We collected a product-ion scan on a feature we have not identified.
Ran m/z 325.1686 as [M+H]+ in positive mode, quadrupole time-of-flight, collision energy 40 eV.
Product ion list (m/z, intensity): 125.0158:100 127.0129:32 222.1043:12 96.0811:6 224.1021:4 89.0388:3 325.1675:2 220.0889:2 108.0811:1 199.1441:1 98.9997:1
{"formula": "C17H25ClN2O2", "name": "N-({1-[(2-chlorophenyl)methyl]piperidin-4-yl}methyl)-2-ethoxyacetamide", "smiles": "CCOCC(=O)NCC1CCN(Cc2ccccc2Cl)CC1"}
